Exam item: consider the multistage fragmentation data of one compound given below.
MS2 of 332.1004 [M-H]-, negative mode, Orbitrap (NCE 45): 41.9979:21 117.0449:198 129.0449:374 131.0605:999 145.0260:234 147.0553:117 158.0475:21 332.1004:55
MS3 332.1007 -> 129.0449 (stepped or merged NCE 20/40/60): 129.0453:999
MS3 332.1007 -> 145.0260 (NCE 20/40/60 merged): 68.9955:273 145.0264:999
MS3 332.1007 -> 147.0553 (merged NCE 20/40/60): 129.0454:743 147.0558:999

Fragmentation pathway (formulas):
C17H13F3N3O- -(C9H8F3NO)-> C8H5N2-
C17H13F3N3O- -(C10H9N3O)-> C7H4F3-
Q: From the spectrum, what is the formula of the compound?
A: C17H14F3N3O
Q: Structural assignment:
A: O=C(Cc1c[nH]c2ncccc12)NCc1ccc(C(F)(F)F)cc1
Q: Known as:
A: 2-{1H-PYRROLO[2,3-B]PYRIDIN-3-YL}-N-{[4-(TRIFLUOROMETHYL)PHENYL]METHYL}ACETAMIDE
